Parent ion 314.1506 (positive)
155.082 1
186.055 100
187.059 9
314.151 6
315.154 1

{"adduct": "[M+H]+", "formula": "C17H19N3O3", "name": "(3S,4S)-4-methyl-1-(2-methyl-1-oxo-1,2-dihydroisoquinoline-4-carbonyl)pyrrolidine-3-carboxamide", "smiles": "CC1CN(C(=O)c2cn(C)c(=O)c3ccccc23)CC1C(N)=O", "instrument": "Bruker timsTOF Pro 2", "collision_energy": "20 eV", "ccs": "173.7"}
